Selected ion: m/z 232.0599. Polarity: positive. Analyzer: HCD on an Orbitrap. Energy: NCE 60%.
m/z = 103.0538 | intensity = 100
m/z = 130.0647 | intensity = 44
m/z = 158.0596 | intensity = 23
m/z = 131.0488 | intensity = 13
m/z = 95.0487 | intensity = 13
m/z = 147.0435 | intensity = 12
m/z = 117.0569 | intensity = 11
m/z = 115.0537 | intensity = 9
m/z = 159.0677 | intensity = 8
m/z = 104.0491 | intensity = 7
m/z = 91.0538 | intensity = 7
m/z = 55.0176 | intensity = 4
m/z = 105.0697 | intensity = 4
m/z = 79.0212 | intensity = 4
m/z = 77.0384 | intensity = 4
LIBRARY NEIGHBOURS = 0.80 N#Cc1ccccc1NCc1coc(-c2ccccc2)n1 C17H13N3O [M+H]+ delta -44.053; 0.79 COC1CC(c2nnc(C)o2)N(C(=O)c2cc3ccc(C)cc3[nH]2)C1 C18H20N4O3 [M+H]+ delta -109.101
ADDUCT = [M+H]+
FORMULA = C12H9NO4
FRAGMENTS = 158.0596 C10H8NO+; 130.0647 C9H8N+; 103.0538 C8H7+
DIAGNOSTIC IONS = 91.0538 = benzyl/tropylium, 77.0384 = phenyl
SMILES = O=C(O)c1cc(-c2ccc3c(c2)CCO3)on1
